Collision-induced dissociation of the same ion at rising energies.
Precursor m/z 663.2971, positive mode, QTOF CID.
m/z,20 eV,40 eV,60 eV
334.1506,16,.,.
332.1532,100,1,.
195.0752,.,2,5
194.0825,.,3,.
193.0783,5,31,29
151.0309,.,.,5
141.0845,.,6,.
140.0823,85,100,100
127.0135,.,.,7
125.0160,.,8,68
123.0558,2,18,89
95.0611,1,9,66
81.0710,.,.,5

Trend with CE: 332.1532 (C18H23ClN3O+) dominant early, 140.0823 (C6H10N3O+) dominant late.
- Which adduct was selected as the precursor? [2M+H]+
- what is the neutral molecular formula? C18H22ClN3O
- SMILES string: Cc1cc(CC(=O)NC2(c3ccc(Cl)cc3)CCCCC2)n[nH]1
